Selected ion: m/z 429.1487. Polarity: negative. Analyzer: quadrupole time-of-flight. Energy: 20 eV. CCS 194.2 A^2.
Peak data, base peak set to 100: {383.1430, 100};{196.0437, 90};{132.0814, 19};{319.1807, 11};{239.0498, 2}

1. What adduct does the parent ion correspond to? [M+HCOO]-
2. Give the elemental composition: C21H24N2O3S
3. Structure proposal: O=C(NC(Cc1ccccc1)C1CC1)N1CCS(=O)(=O)c2ccccc2C1
